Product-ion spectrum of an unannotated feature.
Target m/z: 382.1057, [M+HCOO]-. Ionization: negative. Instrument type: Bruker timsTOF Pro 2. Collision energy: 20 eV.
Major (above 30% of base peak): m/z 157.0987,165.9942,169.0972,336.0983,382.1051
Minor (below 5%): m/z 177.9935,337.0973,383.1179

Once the [M+HCOO]- adduct is accounted for, M = 382.1057 - 44.9982 = 337.1075 Da.
formula_candidates=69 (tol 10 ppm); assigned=C13H18F3N3O2S; error=+0.9 ppm; rdbe=5
Fragments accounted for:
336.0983 C13H17F3N3O2S-, loss of formic acid from the adduct (CH2O2)
169.0972 C8H13N2O2-, loss of C6H6F3NO2S
165.9942 C5H3F3NS-, loss of C9H16N2O4
157.0987 C7H13N2O2-, loss of C7H6F3NO2S
Cleavage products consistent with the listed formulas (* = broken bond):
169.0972 *CNC(=O)NC1CCC(O)CC1
165.9942 *Cc1nc(C(F)(F)F)cs1
157.0987 *NC(=O)NC1CCC(O)CC1
Assigned: 1-(4-hydroxycyclohexyl)-3-{2-[4-(trifluoromethyl)-1,3-thiazol-2-yl]ethyl}urea / C13H18F3N3O2S / O=C(NCCc1nc(C(F)(F)F)cs1)NC1CCC(O)CC1
